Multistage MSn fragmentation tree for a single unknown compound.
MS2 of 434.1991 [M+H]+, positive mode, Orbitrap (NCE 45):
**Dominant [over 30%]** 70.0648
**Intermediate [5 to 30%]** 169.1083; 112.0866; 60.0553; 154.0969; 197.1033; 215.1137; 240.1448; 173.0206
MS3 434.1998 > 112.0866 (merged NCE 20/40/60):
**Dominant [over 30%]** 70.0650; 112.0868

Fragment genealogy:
C15H28N7O8+ -(C10H18N4O8)-> C5H10N3+
Q: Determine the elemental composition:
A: C15H27N7O8
Q: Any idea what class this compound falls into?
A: Organic acids and derivatives > Carboxylic acids and derivatives > Amino acids, peptides, and analogues
Q: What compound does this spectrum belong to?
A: Arg-gly-asp-ser
Q: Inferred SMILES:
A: NC(N)=NCCCC(N)C(=O)NCC(=O)NC(CC(=O)O)C(=O)NC(CO)C(=O)O
